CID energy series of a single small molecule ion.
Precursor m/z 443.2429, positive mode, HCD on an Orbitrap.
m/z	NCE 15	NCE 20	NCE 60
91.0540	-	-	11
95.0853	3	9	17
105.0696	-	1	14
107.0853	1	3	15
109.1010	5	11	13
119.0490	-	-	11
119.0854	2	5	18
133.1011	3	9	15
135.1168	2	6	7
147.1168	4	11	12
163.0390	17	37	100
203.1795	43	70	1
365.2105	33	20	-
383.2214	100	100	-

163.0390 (C9H7O3+) becomes the base peak at high energy, while 383.2214 (C24H31O4+) holds that role at low energy.
1. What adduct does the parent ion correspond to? [M+H]+
2. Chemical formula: C26H34O6
3. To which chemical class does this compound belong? Phenylpropanoids and polyketides / Coumarins and derivatives
4. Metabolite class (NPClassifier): Shikimates and Phenylpropanoids; Coumarins; Simple coumarins
5. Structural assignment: CC(=O)OC1CCC2(C)C(COc3ccc4ccc(=O)oc4c3)C(C)(O)CCC2C1(C)C
6. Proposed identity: 3-O-Acetylepisamarcandin
